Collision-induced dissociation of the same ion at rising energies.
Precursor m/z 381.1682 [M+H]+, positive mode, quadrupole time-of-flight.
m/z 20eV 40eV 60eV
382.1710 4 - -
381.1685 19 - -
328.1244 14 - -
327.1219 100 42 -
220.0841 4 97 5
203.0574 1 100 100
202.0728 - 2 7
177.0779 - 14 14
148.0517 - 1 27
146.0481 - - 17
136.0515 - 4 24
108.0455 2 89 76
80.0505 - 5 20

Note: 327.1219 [C15H15N6O3+] is the top peak at low CE, replaced by 203.0574 [C9H7N4O2+] once the energy is high.
FRAGMENTS	327.1219 C15H15N6O3+, 220.0841 C9H10N5O2+, 203.0574 C9H7N4O2+, 177.0779 C8H9N4O+, 136.0515 C6H6N3O+, 108.0455 C6H6NO+, 80.0505 C5H6N+
FORMULA	C19H20N6O3
SMILES	Cc1c(C(=O)NCc2ccc(OCC3CC3)nc2)cnn1-c1ccc(=O)[nH]n1
